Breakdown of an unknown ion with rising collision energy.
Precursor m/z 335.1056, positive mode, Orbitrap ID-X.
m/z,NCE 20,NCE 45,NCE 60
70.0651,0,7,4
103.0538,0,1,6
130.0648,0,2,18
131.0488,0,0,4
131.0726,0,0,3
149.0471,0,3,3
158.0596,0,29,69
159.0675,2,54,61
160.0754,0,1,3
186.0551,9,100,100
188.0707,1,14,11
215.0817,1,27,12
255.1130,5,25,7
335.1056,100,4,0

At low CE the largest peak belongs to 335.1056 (C16H19N2O4S+); by high CE, 186.0551 (C11H8NO2+) is largest.
Question: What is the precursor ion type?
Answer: [M+H]+
Question: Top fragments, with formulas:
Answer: 255.1130 C15H15N2O2+; 215.0817 C12H11N2O2+; 188.0707 C11H10NO2+; 186.0551 C11H8NO2+; 159.0675 C10H9NO+; 158.0596 C10H8NO+; 130.0648 C9H8N+
Question: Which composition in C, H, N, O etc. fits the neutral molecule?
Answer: C16H18N2O4S
Question: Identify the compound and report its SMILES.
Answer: S(C)(=O)(=O)C1CCN(C(=O)c2ccc(-c3ccco3)nc2C)C1
